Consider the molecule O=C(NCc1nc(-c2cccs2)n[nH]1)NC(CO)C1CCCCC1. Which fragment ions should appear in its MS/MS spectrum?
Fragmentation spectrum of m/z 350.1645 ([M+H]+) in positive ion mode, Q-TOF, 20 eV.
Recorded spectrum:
m/z	интенсивность	отнесение
144.1388	100	C8H18NO+
164.0280	107	C7H6N3S+
181.0548	1000	C7H9N4S+
207.0336	26	C8H7N4OS+
350.1654	35	C16H24N5O2S+
CCS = 189.8
